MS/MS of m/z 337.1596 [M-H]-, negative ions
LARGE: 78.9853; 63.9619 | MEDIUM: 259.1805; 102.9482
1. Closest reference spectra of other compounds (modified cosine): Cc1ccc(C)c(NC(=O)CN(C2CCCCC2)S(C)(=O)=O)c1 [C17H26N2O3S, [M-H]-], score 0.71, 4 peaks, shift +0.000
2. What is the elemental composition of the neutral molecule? C17H26N2O3S
3. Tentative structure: CC(NC(=O)CN(C1CCCCC1)S(C)(=O)=O)c1ccccc1
4. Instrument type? Orbitrap ID-X
5. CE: NCE 60
